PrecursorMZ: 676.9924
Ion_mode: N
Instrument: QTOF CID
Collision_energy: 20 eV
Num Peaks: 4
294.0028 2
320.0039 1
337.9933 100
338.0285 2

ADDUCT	[2M-H]-
NEUTRAL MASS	339.0002
FORMULA	C11H14ClNO5S2
SMILES	c1c(Cl)cc(C(=O)O)c(C)c1S(=O)(=O)NCC[S+](C)[O-]
